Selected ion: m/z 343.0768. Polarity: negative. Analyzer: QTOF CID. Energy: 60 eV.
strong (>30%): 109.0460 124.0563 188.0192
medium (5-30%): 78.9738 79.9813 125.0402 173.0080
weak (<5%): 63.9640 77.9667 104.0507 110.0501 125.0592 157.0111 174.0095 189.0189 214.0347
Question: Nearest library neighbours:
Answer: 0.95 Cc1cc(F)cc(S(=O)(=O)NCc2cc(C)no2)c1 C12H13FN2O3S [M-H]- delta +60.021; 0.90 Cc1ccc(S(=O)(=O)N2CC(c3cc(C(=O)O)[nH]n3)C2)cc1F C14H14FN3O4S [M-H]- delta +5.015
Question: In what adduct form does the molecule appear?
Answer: [M-H]-
Question: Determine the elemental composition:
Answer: C14H17FN2O5S
Question: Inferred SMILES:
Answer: Cc1cc(S(=O)(=O)NCC2(CC(N)=O)CC2)cc(C(=O)O)c1F
